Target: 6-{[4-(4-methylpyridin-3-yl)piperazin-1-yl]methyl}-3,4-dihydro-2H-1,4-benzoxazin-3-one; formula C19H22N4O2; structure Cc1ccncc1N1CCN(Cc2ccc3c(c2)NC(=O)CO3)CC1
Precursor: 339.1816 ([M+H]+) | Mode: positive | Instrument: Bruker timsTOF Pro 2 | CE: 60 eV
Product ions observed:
65.039 / 2 | 77.039 / 11 | 79.054 / 9 | 91.055 / 3 | 93.057 / 4 | 94.065 / 2 | 106.066 / 18 | 107.050 / 3 | 119.061 / 4 | 121.077 / 15 | 132.045 / 29 | 133.076 / 3 | 134.061 / 100 | 135.093 / 2 | 149.108 / 4 | 162.056 / 55
Ion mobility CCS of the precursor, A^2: 192.7
